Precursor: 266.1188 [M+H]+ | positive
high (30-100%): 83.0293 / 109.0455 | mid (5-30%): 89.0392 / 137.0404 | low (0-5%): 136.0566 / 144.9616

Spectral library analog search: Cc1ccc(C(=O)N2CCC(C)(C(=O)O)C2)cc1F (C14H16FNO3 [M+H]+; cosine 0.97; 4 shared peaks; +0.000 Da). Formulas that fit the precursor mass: C14H16FNO3 (+0.4 ppm), C11H21Cl2N3 (+1.0 ppm), C11H17F2NO4 (-3.9 ppm), C9H16F5NO2 (+5.3 ppm), C7H13F2N7O2 (+6.2 ppm); 17 CHNOPSFCl formulas within 10 ppm. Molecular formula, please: C14H16FNO3. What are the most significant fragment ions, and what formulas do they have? 137.0404 C8H6FO+; 109.0455 C7H6F+. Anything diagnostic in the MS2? 109.0455 = fluorobenzyl. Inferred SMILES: Cc1cc(C(=O)NC(C)(C(=O)O)C2CC2)ccc1F. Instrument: Bruker timsTOF Pro 2. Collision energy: 60 eV. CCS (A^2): 159.1.
